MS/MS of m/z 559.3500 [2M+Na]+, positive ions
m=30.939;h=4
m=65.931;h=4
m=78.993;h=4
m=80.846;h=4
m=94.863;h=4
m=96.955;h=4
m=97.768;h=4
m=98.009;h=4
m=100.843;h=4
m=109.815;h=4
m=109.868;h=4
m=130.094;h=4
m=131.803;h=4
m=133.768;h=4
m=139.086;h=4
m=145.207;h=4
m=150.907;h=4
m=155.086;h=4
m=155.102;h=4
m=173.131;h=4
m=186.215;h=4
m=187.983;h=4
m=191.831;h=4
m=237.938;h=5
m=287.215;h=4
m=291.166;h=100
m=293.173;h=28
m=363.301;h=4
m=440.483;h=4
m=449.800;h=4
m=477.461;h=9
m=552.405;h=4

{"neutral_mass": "268.1787", "formula": "C14H24N2O3", "precursor_ion": "C28H48N4NaO6+", "rdbe": "4", "groups": "urea; pyrrolidine", "smiles": "O=C(NC1CCOCC1)N1CCC2(CCOCC2)C1", "instrument": "Bruker timsTOF Pro 2", "collision_energy": "stepped 20/40/60 eV", "ccs": "293.2"}
